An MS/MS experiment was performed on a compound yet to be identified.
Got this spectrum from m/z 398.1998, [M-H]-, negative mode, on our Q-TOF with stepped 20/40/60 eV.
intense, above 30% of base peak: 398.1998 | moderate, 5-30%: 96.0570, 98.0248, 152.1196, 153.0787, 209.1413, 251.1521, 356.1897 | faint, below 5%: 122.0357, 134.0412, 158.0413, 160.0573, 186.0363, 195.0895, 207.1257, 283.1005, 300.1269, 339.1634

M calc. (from [M-H]-): 398.1998 + 1.0073 = 399.2071 Da
Of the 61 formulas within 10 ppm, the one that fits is C21H26FN5O2 (+0.1 ppm, RDBE 11).
Annotated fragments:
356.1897 C19H23FN5O-, loss of ketene (C2H2O)
251.1521 C12H19N4O2-, loss of C9H6FN
209.1413 C10H17N4O-, loss of C11H8FNO
195.0895 C8H11N4O2-, loss of C13H14FN
160.0573 C10H7FN-, loss of C11H18N4O2
152.1196 C8H14N3-, loss of C13H11FN2O2
98.0248 C4H4NO2-, loss of C17H21FN4
96.0570 C4H6N3-, loss of C17H19FN2O2
Putative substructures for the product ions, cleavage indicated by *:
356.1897 *NC(Cc1c[nH]c2cc(F)ccc12)C(=O)Nc1cc(C)nn1C(C)(C)C
251.1521 *C(NC(C)=O)C(=O)Nc1cc(C)nn1C(C)(C)C
209.1413 *NC(*)C(=O)Nc1cc(C)nn1C(C)(C)C
195.0895 *C(NC(C)=O)C(=O)Nc1cc(C)nn1*
The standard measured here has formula C21H26FN5O2 and structure CC(=O)NC(Cc1c[nH]c2cc(F)ccc12)C(=O)Nc1cc(C)nn1C(C)(C)C.
